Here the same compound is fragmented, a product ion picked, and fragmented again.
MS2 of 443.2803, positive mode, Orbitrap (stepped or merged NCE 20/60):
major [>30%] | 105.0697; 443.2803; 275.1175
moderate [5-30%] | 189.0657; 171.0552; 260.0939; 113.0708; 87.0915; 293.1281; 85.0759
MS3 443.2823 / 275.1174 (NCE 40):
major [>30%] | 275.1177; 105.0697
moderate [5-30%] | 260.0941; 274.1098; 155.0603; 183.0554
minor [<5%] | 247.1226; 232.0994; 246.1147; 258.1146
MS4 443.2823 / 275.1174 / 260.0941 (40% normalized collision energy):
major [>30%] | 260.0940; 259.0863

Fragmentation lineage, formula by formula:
C28H35N4O+, minus C10H20N2 gives C18H15N2O+, minus CH3 gives C17H12N2O+
Q: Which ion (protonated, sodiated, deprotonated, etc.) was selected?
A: [M+H]+
Q: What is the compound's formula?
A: C28H34N4O
Q: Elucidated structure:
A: Cc1ccc(Cn2cc(-c3ccncc3)cc2C(=O)N2CCN(C3CCCCC3)CC2)cc1
Q: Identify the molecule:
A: 1-CYCLOHEXYL-4-{1-[(4-METHYLPHENYL)METHYL]-4-(PYRIDIN-4-YL)-1H-PYRROLE-2-CARBONYL}PIPERAZINE
